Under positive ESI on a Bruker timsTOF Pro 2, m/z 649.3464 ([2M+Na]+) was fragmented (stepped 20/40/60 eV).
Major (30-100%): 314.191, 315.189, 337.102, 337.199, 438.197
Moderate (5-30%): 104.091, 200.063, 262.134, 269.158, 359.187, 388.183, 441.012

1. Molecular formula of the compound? C18H23N3O2
2. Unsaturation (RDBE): 9
3. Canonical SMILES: c1(-c2ccco2)nn(C)cc1NC(=O)CC1(C=C)CCCCC1
